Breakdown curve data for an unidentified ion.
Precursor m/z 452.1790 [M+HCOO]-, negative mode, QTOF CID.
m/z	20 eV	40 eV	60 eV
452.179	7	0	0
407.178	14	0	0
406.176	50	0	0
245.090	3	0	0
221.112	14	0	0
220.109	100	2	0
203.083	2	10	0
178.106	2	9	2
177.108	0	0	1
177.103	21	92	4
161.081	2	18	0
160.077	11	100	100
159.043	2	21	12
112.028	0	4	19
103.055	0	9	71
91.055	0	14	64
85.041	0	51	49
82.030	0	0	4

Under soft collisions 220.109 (C11H14N3O2-) leads; under hard collisions 160.077 (C10H10NO-) leads.
1. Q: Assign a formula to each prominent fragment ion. 406.176 C21H23F3N3O2-; 220.109 C11H14N3O2-; 177.103 C10H13N2O-; 160.077 C10H10NO-; 159.043 C8H6F3-; 112.028 C4H4N2O2-; 103.055 C8H7-; 91.055 C7H7-
2. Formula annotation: C21H24F3N3O2
3. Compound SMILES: c1(C(F)(F)F)ccc(CC(C)NC(=O)NC(Cc2ccccc2)C(=O)NC)cc1
4. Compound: N-methyl-3-phenyl-2-[({1-[4-(trifluoromethyl)phenyl]propan-2-yl}carbamoyl)amino]propanamide
